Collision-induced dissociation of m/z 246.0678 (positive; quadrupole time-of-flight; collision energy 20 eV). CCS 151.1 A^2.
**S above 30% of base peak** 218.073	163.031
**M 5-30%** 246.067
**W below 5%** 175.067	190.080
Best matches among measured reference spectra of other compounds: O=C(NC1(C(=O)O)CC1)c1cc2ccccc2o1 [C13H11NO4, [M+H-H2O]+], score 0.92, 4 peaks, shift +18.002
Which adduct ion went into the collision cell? [M+H-CH3OH]+
Formula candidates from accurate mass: C6H18ClFN5O2P (-1.2 ppm), C13H12FN3O3 (+1.7 ppm), C10H17Cl2N5 (+2.3 ppm); 33 CHNOPSFCl formulas within 10 ppm
Molecular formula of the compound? C13H12FN3O3
PRECURSOR_FORMULA: C12H9FN3O2+
Label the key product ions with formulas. 218.073 C11H9FN3O+; 163.031 C8H4FN2O+
Which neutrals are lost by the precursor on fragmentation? CO (carbon monoxide) to 218.073
Moieties: ester; amide; methoxy; benzene ring; imidazole; aryl fluoride
Which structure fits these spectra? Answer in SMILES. COC(=O)C1(NC(=O)c2cc(F)cc3[nH]cnc23)CC1
